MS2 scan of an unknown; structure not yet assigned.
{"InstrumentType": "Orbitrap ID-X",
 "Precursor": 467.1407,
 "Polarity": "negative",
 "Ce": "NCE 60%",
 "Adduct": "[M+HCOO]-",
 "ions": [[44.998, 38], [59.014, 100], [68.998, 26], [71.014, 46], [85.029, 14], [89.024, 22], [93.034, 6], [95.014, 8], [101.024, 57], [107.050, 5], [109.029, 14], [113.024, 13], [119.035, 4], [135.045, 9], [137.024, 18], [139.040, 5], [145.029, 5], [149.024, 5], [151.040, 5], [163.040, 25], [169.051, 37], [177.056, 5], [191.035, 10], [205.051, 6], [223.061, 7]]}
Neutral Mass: 422.1424
Precursor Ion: C18H27O14-
Fragments: 169.051 C8H9O4-; 163.040 C9H7O3-; 101.024 C4H5O3-; 89.024 C3H5O3-; 71.014 C3H3O2-; 68.998 C3HO2-; 59.014 C2H3O2-; 44.998 CHO2-
Diagnostic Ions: 113.024 = hexuronic-acid or hexose ring fragment; 59.014 = acetate or sugar cross-ring ion
Formula: C17H26O12
Rdbe: 5
Class: Terpene glycosides
Np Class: Terpenoids; Monoterpenoids
Groups: ester; alcohol; methoxy; glycoside
Name: Lamiide
Smiles: COC(=O)C1=COC(OC2OC(CO)C(O)C(O)C2O)C2C1(O)CC(O)C2(C)O
Reported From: Phyla dulcis, Phlomis linearis, Phlomis aurea and others
